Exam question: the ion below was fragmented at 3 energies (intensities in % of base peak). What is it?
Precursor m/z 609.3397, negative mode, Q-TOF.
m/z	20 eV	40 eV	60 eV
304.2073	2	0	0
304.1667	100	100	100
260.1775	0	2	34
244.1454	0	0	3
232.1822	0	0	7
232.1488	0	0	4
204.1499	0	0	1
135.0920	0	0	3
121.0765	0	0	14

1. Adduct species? [2M-H]-
2. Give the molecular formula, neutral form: C16H23N3O3
3. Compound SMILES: Cc1nc(C)c(C(=O)N2CCCC(CCC(=O)O)C2)nc1C
